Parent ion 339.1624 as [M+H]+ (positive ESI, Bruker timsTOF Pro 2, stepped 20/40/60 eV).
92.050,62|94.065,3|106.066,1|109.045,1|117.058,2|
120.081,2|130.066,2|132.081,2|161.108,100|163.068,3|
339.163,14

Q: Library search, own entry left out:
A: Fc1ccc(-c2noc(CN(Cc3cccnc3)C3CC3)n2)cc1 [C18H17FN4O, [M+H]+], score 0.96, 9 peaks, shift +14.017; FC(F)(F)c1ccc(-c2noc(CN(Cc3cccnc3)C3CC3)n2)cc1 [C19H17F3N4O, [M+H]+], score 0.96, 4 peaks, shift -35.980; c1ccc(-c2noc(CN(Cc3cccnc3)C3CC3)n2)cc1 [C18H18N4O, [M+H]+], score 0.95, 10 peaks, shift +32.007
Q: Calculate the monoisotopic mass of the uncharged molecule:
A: 338.1543
Q: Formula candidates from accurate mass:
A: C16H20F2N4O2 (-0.9 ppm), C19H19FN4O (+2.5 ppm), C11H20F6N4O (+2.9 ppm), C14H25F2N2O3P (-5.8 ppm); 47 CHNOPSFCl formulas within 10 ppm
Q: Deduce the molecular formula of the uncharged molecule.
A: C19H19FN4O
Q: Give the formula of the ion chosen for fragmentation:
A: C19H20FN4O+
Q: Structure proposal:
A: C(c1cccnc1)N(Cc1nc(-c2ccc(F)c(C)c2)no1)C1CC1
